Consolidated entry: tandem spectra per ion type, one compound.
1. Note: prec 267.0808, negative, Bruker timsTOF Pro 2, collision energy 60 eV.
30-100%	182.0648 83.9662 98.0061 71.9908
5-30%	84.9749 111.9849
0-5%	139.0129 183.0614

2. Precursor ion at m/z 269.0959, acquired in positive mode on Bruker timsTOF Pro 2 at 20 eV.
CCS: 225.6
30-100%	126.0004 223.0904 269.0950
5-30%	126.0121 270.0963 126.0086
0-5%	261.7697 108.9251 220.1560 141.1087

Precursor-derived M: 268.0881 from 267.0808 as [M-H]-, 268.0886 from 269.0959 as [M+H]+.
What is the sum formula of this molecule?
C12H16N2O3S
Write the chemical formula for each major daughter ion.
from the [M-H]- precursor, 182.0648 C9H12NOS-; 111.9849 C4H2NOS-; 98.0061 C4H4NS-
What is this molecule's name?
4-methyl-1-(3-methyl-1,2-thiazole-4-carbonyl)piperidine-4-carboxylic acid
Structure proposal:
CC1(C(=O)O)CCN(C(=O)c2csnc2C)CC1
